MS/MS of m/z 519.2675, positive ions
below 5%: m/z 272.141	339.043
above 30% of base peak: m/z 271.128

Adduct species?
[2M+Na]+
Q: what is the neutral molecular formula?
C11H16N6O
Fragment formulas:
271.128 C11H16N6NaO+
Instrument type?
Bruker timsTOF Pro 2
CE:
60 eV
CCS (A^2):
240.9
